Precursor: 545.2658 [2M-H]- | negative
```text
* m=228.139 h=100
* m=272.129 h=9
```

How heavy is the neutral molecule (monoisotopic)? 273.1365
Elemental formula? C16H19NO3
Interpreted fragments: 272.129 C16H18NO3-, 228.139 C15H18NO-
Candidate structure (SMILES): O=C(O)Cc1ccc(NC(=O)C2CCC=CCC2)cc1
Instrument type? Bruker timsTOF Pro 2
CE: 20/40/60 eV combined
CCS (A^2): 235.1
